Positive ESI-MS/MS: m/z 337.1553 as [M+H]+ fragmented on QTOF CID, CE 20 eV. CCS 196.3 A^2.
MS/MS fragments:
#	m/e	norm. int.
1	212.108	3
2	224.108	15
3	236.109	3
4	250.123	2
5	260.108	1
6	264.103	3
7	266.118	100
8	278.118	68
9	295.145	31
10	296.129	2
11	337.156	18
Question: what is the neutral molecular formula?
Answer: C20H20N2O3
Question: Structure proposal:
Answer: CC(=O)N1CC(C(=O)Nc2cccc(-c3ccc4c(c3)CCO4)c2)C1
Question: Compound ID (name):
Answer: 1-acetyl-N-[3-(2,3-dihydro-1-benzofuran-5-yl)phenyl]azetidine-3-carboxamide
